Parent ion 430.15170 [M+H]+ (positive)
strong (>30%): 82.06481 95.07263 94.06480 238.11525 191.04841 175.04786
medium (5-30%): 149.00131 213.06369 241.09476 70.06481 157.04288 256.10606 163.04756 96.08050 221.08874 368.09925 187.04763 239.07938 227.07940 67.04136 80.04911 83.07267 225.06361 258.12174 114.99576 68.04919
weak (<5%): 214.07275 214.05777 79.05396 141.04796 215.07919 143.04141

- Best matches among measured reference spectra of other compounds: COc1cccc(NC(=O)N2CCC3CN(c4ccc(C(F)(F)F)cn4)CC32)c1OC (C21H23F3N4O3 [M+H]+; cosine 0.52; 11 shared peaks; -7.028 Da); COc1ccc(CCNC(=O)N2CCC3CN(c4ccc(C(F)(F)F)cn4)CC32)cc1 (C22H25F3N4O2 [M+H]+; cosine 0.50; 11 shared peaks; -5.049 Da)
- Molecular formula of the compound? C18H22F3N5O2S
- Determine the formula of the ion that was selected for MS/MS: C18H23F3N5O2S+
- Diagnostic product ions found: 70.06481 = pyrrolinium (proline/pyrrolidine immonium)
- Rings/DBs: 9
- Detected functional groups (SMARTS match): sulfonamide; pyridine; pyrrolidine; imidazole; trifluoromethyl
- Canonical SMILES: CC(C)n1cnc(S(=O)(=O)N2CCC3CN(c4ccc(C(F)(F)F)cn4)CC32)c1
- Which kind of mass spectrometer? Orbitrap ID-X
- Which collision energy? 60% (normalized)
